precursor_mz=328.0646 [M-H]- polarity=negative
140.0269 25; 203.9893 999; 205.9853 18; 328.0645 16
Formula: C12H16ClN5O2S
Smiles: Cc1ccc(S(=O)(=O)NCc2nnc(N(C)C)[nH]2)cc1Cl
Instrument: Bruker timsTOF Pro 2
Collision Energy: stepped 20/40/60 eV
Ccs: 178.0
